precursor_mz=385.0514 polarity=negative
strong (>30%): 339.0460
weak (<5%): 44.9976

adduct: [M+HCOO]-
formula: C13H17BrN4O2
rdbe: 7
groups: benzene ring, aryl bromide
smiles: CCOc1cc(CNc2ncn[nH]2)cc(Br)c1OCC
instrument: Orbitrap ID-X
collision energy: NCE 15%
